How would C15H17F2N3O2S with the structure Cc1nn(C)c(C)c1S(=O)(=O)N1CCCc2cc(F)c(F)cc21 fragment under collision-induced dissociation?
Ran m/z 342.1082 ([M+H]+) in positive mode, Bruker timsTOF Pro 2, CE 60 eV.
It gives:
<peaks>
80.0503 ... 2
82.0656 ... 4
94.0660 ... 26
95.0619 ... 16
109.0770 ... 48
110.0848 ... 100
127.0360 ... 4
141.0521 ... 3
148.0566 ... 7
153.0402 ... 8
154.0471 ... 10
168.0632 ... 61
</peaks>
